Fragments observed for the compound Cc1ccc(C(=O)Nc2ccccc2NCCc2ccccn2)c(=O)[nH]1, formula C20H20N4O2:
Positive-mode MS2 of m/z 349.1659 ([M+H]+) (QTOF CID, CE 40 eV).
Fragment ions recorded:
strong (>30%): 136.040 [C7H6NO2+]
medium (5-30%): 106.065 [C7H8N+] 226.098 [C13H12N3O+] 238.098 [C14H12N3O+]
weak (<5%): 94.065 [C6H8N+] 108.045 [C6H6NO+] 121.076 [C7H9N2+] 256.108 [C14H14N3O2+]
CCS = 182.5
